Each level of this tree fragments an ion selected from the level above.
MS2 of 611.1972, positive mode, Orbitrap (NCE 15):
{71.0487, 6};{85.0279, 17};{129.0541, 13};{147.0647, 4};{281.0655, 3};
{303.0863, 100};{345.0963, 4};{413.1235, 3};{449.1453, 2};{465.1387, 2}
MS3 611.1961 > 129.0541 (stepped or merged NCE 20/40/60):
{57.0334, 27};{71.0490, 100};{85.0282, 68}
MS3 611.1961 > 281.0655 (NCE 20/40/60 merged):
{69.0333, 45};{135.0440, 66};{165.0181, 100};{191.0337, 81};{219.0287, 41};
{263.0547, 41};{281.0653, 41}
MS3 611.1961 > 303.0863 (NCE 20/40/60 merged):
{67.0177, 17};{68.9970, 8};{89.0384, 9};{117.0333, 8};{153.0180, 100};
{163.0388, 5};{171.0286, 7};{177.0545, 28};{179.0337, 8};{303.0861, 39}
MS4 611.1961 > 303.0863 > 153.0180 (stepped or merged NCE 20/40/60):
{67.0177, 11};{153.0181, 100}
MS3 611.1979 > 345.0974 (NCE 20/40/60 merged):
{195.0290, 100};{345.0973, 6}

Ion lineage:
C28H35O15+ -(C22H26O12)-> C6H9O3+
C28H35O15+ -(C15H22O8)-> C13H13O7+
C28H35O15+ -(C12H20O9)-> C16H15O6+ -(C9H10O2)-> C7H5O4+
C28H35O15+ -(C10H18O8)-> C18H17O7+
ADDUCT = [M+H]+
FORMULA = C28H34O15
NP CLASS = Shikimates and Phenylpropanoids / Flavonoids / Flavanones
SMILES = COc1ccc(C2CC(=O)c3c(O)cc(OC4OC(CO)C(O)C(O)C4OC4OC(C)C(O)C(O)C4O)cc3O2)cc1O
NAME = Neohesperidin
